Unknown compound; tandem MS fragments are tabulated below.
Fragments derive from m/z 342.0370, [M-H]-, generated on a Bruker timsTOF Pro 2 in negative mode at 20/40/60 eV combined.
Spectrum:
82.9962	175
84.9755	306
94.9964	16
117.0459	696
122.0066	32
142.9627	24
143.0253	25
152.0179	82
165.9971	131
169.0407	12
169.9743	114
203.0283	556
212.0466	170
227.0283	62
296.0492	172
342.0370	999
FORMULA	C16H13N3O2S2
NAME	N-(4-cyanophenyl)-3-(thiophene-2-carbonyl)-1,3-thiazolidine-4-carboxamide
SMILES	N#Cc1ccc(NC(=O)C2CSCN2C(=O)c2cccs2)cc1
